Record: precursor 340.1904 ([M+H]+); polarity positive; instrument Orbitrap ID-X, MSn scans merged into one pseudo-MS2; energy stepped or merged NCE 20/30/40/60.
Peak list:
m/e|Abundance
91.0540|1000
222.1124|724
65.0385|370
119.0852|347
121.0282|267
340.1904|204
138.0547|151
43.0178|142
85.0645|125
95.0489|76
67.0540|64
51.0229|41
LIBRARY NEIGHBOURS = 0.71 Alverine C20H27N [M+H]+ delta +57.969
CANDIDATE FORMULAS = C19H27F2NS (-0.3 ppm), C21H25NO3 (-0.9 ppm), C16H25F4NO2 (+2.9 ppm), C15H31Cl2N3O (-3.8 ppm), C18H26FNO4 (-4.3 ppm); 17 CHNOPSFCl formulas within 5 ppm
FORMULA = C21H25NO3
SMILES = CCC(NC(=O)c1ccc(OCC2CCCO2)cc1)c1ccccc1
